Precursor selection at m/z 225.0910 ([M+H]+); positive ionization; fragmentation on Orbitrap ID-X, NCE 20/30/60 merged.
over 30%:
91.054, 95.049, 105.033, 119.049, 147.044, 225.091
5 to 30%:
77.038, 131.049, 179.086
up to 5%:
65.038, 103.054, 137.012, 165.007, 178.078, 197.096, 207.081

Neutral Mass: 224.0837
Precursor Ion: C15H13O2+
Fragments: 147.044 C9H7O2+; 119.049 C8H7O+; 105.033 C7H5O+; 95.049 C6H7O+; 91.054 C7H7+
Neutral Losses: C6H6 (benzene) to 147.044
Diagnostic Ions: 147.044 = coumaroyl acylium; 105.033 = benzoyl; 91.054 = benzyl/tropylium; 77.038 = phenyl
Formula: C15H12O2
Rdbe: 10
Class: Phenylpropanoids and polyketides > Linear 1,3-diarylpropanoids > Chalcones and dihydrochalcones
Groups: ketone; phenol; benzene ring
Name: 4-Hydroxychalcone
Smiles: O=C(C=Cc1ccc(O)cc1)c1ccccc1
